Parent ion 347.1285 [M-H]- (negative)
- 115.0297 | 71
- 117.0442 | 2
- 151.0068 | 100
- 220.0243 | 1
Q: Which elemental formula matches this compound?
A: C17H21ClN4O2
Q: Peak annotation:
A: 151.0068 C7H4ClN2-, 115.0297 C7H3N2-
Q: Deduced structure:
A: O=C(C(C)C)N1CCC(NC(=O)c2n[nH]c3ccc(Cl)cc23)CC1
Q: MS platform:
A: Bruker timsTOF Pro 2
Q: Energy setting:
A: 60 eV
Q: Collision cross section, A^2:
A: 192.8
